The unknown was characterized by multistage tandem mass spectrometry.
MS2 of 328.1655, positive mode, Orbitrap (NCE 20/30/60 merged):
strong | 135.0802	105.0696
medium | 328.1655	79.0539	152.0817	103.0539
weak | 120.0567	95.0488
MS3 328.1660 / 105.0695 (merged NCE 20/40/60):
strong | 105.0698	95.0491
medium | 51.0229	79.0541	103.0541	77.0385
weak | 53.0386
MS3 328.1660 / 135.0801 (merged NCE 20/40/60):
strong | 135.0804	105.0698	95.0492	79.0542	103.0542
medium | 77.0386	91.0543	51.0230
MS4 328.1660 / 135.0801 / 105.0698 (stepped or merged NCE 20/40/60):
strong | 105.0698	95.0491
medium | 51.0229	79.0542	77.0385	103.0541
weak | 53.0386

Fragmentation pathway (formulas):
C18H22N3O3+, minus C10H13N3O3 gives C8H9+
C18H22N3O3+, minus C9H11N3O2 gives C9H11O+, minus CH2O gives C8H9+
1. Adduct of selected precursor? [M+H]+
2. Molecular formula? C18H21N3O3
3. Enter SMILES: CCCc1nc(-c2noc(CC(C)c3ccccc3OC)n2)co1
4. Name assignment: 5-[2-(2-methoxyphenyl)propyl]-3-(2-propyl-1,3-oxazol-4-yl)-1,2,4-oxadiazole
